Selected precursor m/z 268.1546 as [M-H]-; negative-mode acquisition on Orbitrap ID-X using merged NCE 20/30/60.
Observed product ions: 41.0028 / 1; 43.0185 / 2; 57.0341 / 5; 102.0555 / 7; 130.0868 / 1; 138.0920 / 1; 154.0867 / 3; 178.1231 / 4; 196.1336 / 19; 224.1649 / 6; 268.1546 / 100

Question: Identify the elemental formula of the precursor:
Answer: C14H22NO4-
Question: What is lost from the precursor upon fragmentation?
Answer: CO2 (carbon dioxide) to 224.1649
Question: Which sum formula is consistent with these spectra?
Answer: C14H23NO4
Question: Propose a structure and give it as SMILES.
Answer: CCOC(CC)C(=O)N1CCC2(CC1)CC2C(=O)O
